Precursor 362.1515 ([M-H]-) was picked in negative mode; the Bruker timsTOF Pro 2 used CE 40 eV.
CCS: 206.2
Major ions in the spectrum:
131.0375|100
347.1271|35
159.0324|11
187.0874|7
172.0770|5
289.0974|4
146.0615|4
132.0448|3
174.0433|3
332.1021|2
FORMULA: C21H21N3O3
GROUPS: amide; lactam; methoxy; benzene ring; indole
SMILES: COc1ccc2cc(C(=O)NC(C)c3ccc4c(c3)CCC(=O)N4)[nH]c2c1
